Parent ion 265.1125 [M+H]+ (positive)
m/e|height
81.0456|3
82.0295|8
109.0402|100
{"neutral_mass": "264.1045", "candidate_formulas": "C12H16N4OS (+2.8 ppm), C10H21N2O2PS (-3.5 ppm), C9H14F2N4O3 (+6.9 ppm), C7H16F4N4S (+7.7 ppm), C11H20O5S (+7.9 ppm); 21 CHNOPSFCl formulas within 10 ppm", "formula": "C12H16N4OS", "fragments": "109.0402 C5H5N2O+; 81.0456 C4H5N2+", "rdbe": "7", "smiles": "Cn1cc(C(=O)Nc2nc(C(C)(C)C)cs2)cn1", "instrument": "Bruker timsTOF Pro 2", "collision_energy": "60 eV", "ccs": "162.8"}
